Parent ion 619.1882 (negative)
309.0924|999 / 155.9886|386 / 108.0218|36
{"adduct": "[2M-H]-", "formula": "C14H18N2O4S", "rdbe": "7", "instrument": "Bruker timsTOF Pro 2", "collision_energy": "40 eV", "ccs": "244.6"}
